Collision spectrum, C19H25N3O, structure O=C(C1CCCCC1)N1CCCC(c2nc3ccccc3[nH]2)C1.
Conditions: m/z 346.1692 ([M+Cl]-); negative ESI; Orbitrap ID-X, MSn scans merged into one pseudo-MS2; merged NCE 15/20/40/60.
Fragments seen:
130.0536 <80> = C8H6N2- | 131.0614 <239> = C8H7N2- | 143.0614 <89> = C9H7N2- | 198.1035 <20> = C12H12N3- | 200.1190 <1000> = C12H14N3- | 310.1924 <380> = C19H24N3O- | 346.1697 <53>
